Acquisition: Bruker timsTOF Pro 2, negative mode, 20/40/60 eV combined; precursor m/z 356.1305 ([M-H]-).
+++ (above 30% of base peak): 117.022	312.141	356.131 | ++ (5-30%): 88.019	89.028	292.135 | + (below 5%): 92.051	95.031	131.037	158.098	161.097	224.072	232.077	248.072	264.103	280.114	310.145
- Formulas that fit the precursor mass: C14H28ClNO5S (+0.3 ppm), C20H20FNO4 (+0.4 ppm), C14H29FNO2PS2 (+4.6 ppm); 69 CHNOPSFCl formulas within 10 ppm
- what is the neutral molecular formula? C20H20FNO4
- Which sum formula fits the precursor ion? C20H19FNO4-
- Note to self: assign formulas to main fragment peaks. 312.141 C19H19FNO2-, 131.037 C8H5NO-, 117.022 C7H3NO-, 95.031 C6H4F-
- Structural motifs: carboxylic acid, amide, methoxy, benzene ring, aryl fluoride
- Which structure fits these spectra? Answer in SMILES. COc1ccccc1C1(CNC(=O)c2ccc(C(=O)O)cc2F)CCC1
